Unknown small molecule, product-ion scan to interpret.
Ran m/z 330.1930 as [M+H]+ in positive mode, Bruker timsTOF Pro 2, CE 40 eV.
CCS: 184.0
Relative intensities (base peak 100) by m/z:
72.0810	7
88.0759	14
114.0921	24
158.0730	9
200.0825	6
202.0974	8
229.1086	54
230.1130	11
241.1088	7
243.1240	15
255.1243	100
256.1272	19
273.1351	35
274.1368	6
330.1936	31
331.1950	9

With [M+H]+ as the ion type, we get M = 330.1930 - 1.0073 = 329.1857.
Taking C17H23N5O2 from the 26 candidates at 10 ppm (+1.7 ppm error, RDBE 9).
Major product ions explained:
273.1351 C14H17N4O2+, loss of C3H7N
255.1243 C14H15N4O+, loss of C3H9NO
243.1240 C13H15N4O+, loss of morpholine (C4H9NO)
241.1088 C13H13N4O+, loss of C4H11NO
229.1086 C12H13N4O+, loss of C5H11NO
202.0974 C11H12N3O+, loss of C6H12N2O
158.0730 C9H8N3+, loss of C8H16N2O2
114.0921 C6H12NO+, loss of C11H12N4O
88.0759 C4H10NO+, loss of C13H14N4O
Conclusion: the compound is O1CCN(C)CC1CNc1ccc(-c2nc(C)c(C)c(=O)[nH]2)cn1, formula C17H23N5O2.
